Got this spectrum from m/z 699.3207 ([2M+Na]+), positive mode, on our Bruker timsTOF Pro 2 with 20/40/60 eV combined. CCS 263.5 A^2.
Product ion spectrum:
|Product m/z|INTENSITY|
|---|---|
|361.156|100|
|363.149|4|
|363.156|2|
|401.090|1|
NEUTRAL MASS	338.1664
FORMULA	C17H26N2O3S
